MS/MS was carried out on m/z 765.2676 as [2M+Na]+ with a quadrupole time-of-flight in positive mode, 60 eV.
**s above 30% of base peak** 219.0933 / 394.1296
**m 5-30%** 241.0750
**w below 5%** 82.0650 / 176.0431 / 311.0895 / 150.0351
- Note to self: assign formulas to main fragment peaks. 219.0933 C12H12FN2O+
- From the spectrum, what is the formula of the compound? C18H18FN5O3
- Hydrogen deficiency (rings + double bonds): 12
- Annotation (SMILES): O=C(NC1CC1)c1noc(C2CCCN2Cc2nc3cc(F)ccc3o2)n1
